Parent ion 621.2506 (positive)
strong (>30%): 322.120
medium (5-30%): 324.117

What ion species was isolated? [2M+Na]+
Neutral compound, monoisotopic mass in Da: 299.1304
So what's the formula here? C13H21N3O3S
Instrument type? Bruker timsTOF Pro 2
Which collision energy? 40 eV
Collision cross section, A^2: 253.0
